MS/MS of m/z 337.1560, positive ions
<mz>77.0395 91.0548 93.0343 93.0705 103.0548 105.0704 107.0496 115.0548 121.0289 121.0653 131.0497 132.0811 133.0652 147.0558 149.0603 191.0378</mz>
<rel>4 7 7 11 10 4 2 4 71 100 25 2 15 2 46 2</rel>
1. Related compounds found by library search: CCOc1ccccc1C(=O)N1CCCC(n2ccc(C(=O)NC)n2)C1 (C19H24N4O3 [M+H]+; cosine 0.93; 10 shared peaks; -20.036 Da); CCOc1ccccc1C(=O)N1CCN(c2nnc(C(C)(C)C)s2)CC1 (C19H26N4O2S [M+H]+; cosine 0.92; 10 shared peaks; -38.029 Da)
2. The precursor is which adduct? [M+H-H2O]+
3. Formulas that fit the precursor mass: C23H21F3 (-0.7 ppm), C14H24F2N2O6 (-2.7 ppm), C20H22N2O4 (+3.8 ppm), C10H23ClF4N6O (+9.8 ppm); 64 CHNOPSFCl formulas within 10 ppm
4. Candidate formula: C20H22N2O4
5. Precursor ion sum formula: C20H21N2O3+
6. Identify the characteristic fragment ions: 91.0548 = benzyl/tropylium; 77.0395 = phenyl
7. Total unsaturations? 11
8. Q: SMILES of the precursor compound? CCOc1ccccc1C(=O)NCC(=O)NC1c2ccccc2CC1O
9. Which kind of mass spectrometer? Bruker timsTOF Pro 2
10. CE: 40 eV
